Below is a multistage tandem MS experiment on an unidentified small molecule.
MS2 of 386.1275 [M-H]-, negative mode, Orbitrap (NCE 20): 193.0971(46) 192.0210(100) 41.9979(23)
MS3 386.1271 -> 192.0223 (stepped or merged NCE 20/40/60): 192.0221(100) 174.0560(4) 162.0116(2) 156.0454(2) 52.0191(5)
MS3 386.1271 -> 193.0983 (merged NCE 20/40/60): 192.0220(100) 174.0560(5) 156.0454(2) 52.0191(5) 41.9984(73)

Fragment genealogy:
C20H21ClN3O3- -(C10H14N2O2)-> C10H7ClNO-
C20H21ClN3O3- -(C10H8ClNO)-> C10H13N2O2-
formula	C20H22ClN3O3
smiles	O=C(NC1CC(=O)N(c2ccc(Cl)cc2)C1)N(CCO)Cc1ccccc1
